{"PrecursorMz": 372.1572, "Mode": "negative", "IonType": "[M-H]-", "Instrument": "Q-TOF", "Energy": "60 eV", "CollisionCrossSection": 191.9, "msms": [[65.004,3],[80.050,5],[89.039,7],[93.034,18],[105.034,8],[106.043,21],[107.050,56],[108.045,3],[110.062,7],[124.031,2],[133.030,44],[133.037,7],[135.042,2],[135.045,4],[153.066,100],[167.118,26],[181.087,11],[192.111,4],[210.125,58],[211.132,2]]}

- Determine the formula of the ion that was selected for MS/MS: C19H22N3O5-
- Can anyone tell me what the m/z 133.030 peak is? C8H5O2-
- Fragment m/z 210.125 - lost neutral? C9H6O3
- Chemical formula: C19H23N3O5
- Structural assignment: O=C(Cc1ccc2c(c1)OCO2)NCCCN1C(=O)NC2(CCCC2)C1=O
